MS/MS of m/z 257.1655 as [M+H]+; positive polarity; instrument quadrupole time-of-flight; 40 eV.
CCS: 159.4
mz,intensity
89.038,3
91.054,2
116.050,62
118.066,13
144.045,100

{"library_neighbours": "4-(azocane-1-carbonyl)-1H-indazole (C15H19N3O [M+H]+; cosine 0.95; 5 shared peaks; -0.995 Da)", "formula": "C16H20N2O", "smiles": "c1ccc(C(=O)NCC(C)(C)C2CC2)c2cc[nH]c12"}
